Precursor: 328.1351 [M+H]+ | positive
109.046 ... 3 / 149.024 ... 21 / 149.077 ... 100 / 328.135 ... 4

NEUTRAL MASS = 327.1271
FORMULA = C19H18FNO3
FRAGMENTS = 149.077 C10H10F+; 149.024 C8H5O3+; 109.046 C7H6F+
SMILES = CN(C(=O)c1cccc2c1OCO2)C(c1ccc(F)cc1)C1CC1
INSTRUMENT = Bruker timsTOF Pro 2
COLLISION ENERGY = 20 eV
CCS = 252.6
